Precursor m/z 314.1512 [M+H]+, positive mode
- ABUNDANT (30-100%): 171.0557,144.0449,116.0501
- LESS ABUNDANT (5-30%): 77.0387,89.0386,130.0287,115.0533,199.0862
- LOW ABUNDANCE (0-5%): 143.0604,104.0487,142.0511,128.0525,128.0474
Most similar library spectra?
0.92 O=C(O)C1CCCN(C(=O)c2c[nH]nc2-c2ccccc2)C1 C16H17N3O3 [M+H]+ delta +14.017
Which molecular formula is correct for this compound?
C17H19N3O3
Looking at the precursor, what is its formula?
C17H20N3O3+
Which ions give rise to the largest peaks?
199.0862 C12H11N2O+; 171.0557 C10H7N2O+; 143.0604 C9H7N2+; 77.0387 C6H5+
Structure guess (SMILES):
CCn1ncc(C(=O)N2CC(C)(C(=O)O)C2)c1-c1ccccc1
Give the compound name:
1-(1-ethyl-5-phenyl-1H-pyrazole-4-carbonyl)-3-methylazetidine-3-carboxylic acid
Instrument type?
Bruker timsTOF Pro 2
Which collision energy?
60 eV
Collision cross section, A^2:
173.7
